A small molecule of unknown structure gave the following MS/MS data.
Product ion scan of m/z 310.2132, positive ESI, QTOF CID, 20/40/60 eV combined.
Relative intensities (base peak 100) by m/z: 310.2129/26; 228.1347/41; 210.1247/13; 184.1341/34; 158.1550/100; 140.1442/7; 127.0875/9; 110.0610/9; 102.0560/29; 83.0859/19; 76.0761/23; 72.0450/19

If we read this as [M+H]+, the neutral should be 310.2132 - 1.0073 = 309.2059 Da.
With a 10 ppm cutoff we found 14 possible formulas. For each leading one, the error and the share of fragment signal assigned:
C9H27N9OS 0.0 ppm, 87%
C16H27N3O3 +2.2 ppm, 100%
C10H28N7O2P +5.5 ppm, 93%
C9H24FN9O2 +7.2 ppm, 97%
Formula C16H27N3O3 matches the most product ion signal (+2.2 ppm, 5 rings plus double bonds).
Going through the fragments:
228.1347 C10H18N3O3+, loss of C6H10
210.1247 C10H16N3O2+, loss of C6H12O
184.1341 C10H18NO2+, loss of C6H10N2O
158.1550 C9H20NO+, loss of C7H8N2O2
110.0610 C6H8NO+, loss of C10H20N2O2
102.0560 C4H8NO2+, loss of C12H20N2O
83.0859 C6H11+, loss of C10H17N3O3
76.0761 C3H10NO+, loss of C13H18N2O2
72.0450 C3H6NO+, loss of C13H22N2O2
Fragment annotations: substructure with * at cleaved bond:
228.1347 *N(CC(C)O)C(=O)Nc1c(CC)noc1C
210.1247 *C(C)CN(*)C(=O)Nc1c(CC)noc1C
184.1341 *C(=O)N(CC(C)O)C1CCCCC1
158.1550 *N(CC(C)O)C1CCCCC1
The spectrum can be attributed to 1-cyclohexyl-3-(3-ethyl-5-methyl-1,2-oxazol-4-yl)-1-(2-hydroxypropyl)urea, C16H27N3O3, OC(C)CN(C(=O)Nc1c(CC)noc1C)C1CCCCC1.
